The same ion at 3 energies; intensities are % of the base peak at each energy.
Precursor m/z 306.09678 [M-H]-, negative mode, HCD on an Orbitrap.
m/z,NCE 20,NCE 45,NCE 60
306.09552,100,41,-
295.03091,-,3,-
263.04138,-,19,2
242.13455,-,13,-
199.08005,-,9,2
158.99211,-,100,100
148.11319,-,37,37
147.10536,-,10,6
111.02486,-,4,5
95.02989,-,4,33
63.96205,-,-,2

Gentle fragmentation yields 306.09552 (C16H17FNO2S-) as the main ion, while stronger fragmentation makes 158.99211 (C6H4FO2S-) the main ion.
Q: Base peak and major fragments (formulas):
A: 158.99211 C6H4FO2S-, 148.11319 C10H14N-, 147.10536 C10H13N-, 95.02989 C6H4F-
Q: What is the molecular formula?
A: C16H18FNO2S
Q: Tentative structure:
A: CCCCc1ccc(NS(=O)(=O)c2ccc(F)cc2)cc1
